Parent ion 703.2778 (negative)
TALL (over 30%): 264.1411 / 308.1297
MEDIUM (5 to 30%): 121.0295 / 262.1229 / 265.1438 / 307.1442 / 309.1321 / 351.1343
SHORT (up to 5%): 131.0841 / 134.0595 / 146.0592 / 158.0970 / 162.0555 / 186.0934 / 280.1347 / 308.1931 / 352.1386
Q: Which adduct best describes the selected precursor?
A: [2M-H]-
Q: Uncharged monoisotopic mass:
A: 352.1423
Q: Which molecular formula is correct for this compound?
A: C20H20N2O4
Q: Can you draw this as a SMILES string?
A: NC(=O)C1(c2ccccc2)CCN(C(=O)c2ccc(C(=O)O)cc2)CC1
Q: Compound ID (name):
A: 4-(4-carbamoyl-4-phenylpiperidine-1-carbonyl)benzoic acid
Q: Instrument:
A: Bruker timsTOF Pro 2
Q: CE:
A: 60 eV
Q: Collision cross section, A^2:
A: 231.1
